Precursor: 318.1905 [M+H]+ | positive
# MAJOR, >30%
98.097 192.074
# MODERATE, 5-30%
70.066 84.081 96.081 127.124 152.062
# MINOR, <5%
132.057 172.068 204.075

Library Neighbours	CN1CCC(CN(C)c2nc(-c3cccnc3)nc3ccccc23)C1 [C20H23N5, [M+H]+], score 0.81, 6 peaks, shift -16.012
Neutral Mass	317.1827
Formula	C14H22F3N5
Fragments	192.074 C7H9F3N3+; 172.068 C7H8F2N3+; 152.062 C7H7FN3+; 127.124 C7H15N2+; 98.097 C6H12N+; 96.081 C6H10N+; 84.081 C5H10N+; 70.066 C4H8N+
Groups	secondary amine; tertiary amine; piperidine; trifluoromethyl
Smiles	CN1CCC(NCc2nnc3n2CCCC3C(F)(F)F)CC1
Instrument	Bruker timsTOF Pro 2
Collision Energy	40 eV
Ccs	168.3
